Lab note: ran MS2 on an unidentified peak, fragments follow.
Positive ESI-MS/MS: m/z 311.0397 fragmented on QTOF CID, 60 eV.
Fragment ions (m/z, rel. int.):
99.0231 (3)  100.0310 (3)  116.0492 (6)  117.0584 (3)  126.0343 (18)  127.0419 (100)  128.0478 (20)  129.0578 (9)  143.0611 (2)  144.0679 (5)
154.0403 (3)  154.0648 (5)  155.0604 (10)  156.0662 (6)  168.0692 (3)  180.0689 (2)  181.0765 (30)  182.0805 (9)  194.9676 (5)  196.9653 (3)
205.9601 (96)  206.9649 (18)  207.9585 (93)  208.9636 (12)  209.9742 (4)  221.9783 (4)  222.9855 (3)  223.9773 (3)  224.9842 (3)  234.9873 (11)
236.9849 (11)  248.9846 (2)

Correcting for [M+H]+, the parent compound comes out at 311.0397 - 1.0073 = 310.0324 Da.
Allowing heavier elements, C13H15BrN2O2 fits at +2.4 ppm (RDBE 7).
Interpretation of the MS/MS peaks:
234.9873 C10H8BrN2+, loss of C3H8O2
221.9783 C9H7BrN2+, loss of C4H9O2
205.9601 C9H5BrN+, loss of C4H11NO2
181.0765 C12H9N2+, loss of CH7BrO2
155.0604 C10H7N2+, loss of C3H9BrO2
144.0679 C9H8N2+, loss of C4H8BrO2
129.0578 C9H7N+, loss of C4H9BrNO2
127.0419 C9H5N+, loss of C4H11BrNO2
126.0343 C9H4N+, loss of C4H12BrNO2
Pieces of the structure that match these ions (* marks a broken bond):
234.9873 *CNc1ccc2cccc(Br)c2n1
221.9783 *Nc1ccc2cccc(Br)c2n1
205.9601 *c1ccc2cccc(Br)c2n1
155.0604 *CNc1ccc2cccc(*)c2n1
What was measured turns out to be COCC(O)CNc1ccc2cccc(Br)c2n1, i.e. C13H15BrN2O2.
